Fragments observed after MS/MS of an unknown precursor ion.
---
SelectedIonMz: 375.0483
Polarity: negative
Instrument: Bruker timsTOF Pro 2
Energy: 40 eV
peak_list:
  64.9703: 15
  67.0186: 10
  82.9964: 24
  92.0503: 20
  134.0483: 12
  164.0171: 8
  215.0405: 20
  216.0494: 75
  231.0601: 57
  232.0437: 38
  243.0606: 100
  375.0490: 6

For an [M-H]- ion, the uncharged species has mass 375.0483 + 1.0073 = 376.0556 Da.
189 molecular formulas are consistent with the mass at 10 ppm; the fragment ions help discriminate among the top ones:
C15H10F2N6O2S +0.5 ppm, 100%
C11H15F3N2O7S +1.0 ppm, 100%
C17H16N2O4S2 +1.1 ppm, 100%
C14H17FN2O5S2 -1.9 ppm, 100%
Equal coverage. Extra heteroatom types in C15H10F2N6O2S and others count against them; C17H16N2O4S2 stands (+1.1 ppm, RDBE 11).
Formulas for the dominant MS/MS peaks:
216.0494 C12H10NOS-, loss of C5H5NO3S
164.0171 C8H6NOS-, loss of C9H9NO3S
92.0503 C6H6N-, loss of C11H9NO4S2
82.9964 C4H3S-, loss of C13H12N2O4S
67.0186 C4H3O-, loss of C13H12N2O3S2
64.9703 HO2S-, loss of C17H14N2O2S
The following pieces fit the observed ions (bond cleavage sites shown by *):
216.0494 *c1ccc(C(=O)NCc2cccs2)cc1
82.9964 *c1cccs1
67.0186 *c1ccco1
We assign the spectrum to 4-{[(furan-2-yl)methyl]sulfamoyl}-N-[(thiophen-2-yl)methyl]benzamide, formula C17H16N2O4S2, SMILES O=C(NCc1cccs1)c1ccc(S(=O)(=O)NCc2ccco2)cc1.
